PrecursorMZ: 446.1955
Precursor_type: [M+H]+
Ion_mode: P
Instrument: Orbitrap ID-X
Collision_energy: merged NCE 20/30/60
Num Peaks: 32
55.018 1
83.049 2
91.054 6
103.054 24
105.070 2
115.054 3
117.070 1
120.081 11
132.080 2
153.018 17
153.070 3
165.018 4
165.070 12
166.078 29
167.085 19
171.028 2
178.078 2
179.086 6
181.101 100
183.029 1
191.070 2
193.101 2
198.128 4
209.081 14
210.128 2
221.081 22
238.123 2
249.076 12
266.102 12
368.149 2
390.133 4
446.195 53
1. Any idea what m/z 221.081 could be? C12H13O4+
2. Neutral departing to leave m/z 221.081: C15H15NO
3. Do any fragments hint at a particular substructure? 91.054 = benzyl/tropylium
4. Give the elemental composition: C27H27NO5
5. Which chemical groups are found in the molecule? amide; ketone; phenol; benzene ring
6. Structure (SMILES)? CC1(C)CC(=O)c2c(O)cc(OCC(=O)NCC(c3ccccc3)c3ccccc3)cc2O1
